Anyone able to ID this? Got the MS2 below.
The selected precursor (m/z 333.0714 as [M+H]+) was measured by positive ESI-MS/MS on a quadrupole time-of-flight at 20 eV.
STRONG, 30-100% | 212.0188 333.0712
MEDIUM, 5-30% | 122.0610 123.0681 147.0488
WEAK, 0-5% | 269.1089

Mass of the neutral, [M+H]+ basis: 333.0714 - 1.0073 = 332.0641 Da
Of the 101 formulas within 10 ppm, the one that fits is C16H13FN2O3S (+3.1 ppm, RDBE 11).
Peak-by-peak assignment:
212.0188 C9H7FNO2S+, loss of C7H7NO
123.0681 C7H9NO+, loss of C9H5FNO2S
Fragment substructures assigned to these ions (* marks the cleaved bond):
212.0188 *S(=O)(=O)c1ccc(F)c2ncccc12
123.0681 *Nc1c(C)cccc1O
Taken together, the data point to N(c1c(C)cccc1O)S(=O)(=O)c1ccc(F)c2ncccc12 (C16H13FN2O3S).
